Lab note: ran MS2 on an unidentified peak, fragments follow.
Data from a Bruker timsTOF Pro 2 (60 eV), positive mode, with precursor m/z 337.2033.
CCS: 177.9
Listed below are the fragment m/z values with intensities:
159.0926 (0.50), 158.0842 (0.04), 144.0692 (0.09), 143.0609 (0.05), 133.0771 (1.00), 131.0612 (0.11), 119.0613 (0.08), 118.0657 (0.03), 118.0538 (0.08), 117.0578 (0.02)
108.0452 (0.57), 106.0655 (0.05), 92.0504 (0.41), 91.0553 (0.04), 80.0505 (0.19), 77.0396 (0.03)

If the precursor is [M+H]+, then M = 337.2033 - 1.0073 = 336.1960 Da.
Filtering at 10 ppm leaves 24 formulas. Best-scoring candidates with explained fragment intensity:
C17H25FN4O2 -0.4 ppm, 100%
C18H29N2O2P -1.9 ppm, 100%
C20H24N4O +3.0 ppm, 100%
Tie-break: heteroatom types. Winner C20H24N4O (+3.0 ppm, RDBE 11); runner-up C17H25FN4O2 needs more element kinds.
Peak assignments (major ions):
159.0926 C10H11N2+, loss of C10H14N2O
144.0692 C9H8N2+, loss of C11H17N2O
133.0771 C8H9N2+, loss of C12H16N2O
131.0612 C8H7N2+, loss of C12H18N2O
119.0613 C7H7N2+, loss of C13H18N2O
118.0538 C7H6N2+, loss of C13H19N2O
108.0452 C6H6NO+, loss of C14H19N3
92.0504 C6H6N+, loss of C14H19N3O
80.0505 C5H6N+, loss of C15H19N3O
Proposed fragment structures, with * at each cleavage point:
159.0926 *C(C)c1nc2ccccc2n1C
133.0771 *c1nc2ccccc2n1C
131.0612 *c1nc2ccccc2n1C
119.0613 *c1nc2ccccc2n1*
Match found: C20H24N4O / CC(NCc1ccc(OCC2CC2)nc1)c1nc2ccccc2n1C
